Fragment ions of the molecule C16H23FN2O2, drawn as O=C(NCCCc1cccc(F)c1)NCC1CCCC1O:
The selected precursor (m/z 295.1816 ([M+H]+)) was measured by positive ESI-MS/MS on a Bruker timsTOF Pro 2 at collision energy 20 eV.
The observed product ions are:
```text
277.172: 100 [C16H22FN2O+]
98.097: 84 [C6H12N+]
116.108: 54 [C6H14NO+]
295.182: 24 [C16H24FN2O2+]
154.103: 14 [C9H13FN+]
81.071: 8 [C6H9+]
```
